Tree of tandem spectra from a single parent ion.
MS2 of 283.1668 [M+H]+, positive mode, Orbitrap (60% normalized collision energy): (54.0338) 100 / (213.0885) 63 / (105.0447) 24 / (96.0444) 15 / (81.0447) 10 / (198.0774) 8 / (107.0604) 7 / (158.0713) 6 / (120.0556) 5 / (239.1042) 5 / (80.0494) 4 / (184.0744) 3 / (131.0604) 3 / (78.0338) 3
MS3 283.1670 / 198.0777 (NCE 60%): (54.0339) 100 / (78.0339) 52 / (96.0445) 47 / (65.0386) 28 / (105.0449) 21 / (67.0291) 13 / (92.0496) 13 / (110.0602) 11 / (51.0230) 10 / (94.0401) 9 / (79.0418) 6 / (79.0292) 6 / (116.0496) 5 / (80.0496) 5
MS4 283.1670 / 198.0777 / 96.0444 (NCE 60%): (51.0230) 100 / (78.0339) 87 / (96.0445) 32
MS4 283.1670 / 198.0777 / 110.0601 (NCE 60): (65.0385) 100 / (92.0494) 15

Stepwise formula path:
C15H19N6+, minus C5H11N gives C10H8N5+
1. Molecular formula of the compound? C15H18N6
2. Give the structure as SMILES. c1cccnc1-c1nnc2ccc(NC(CC)CC)nn12
